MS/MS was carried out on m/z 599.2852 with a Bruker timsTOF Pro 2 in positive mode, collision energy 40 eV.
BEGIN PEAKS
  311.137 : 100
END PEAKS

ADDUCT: [2M+Na]+
FORMULA: C16H20N2O3
PRECURSOR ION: C32H40N4NaO6+
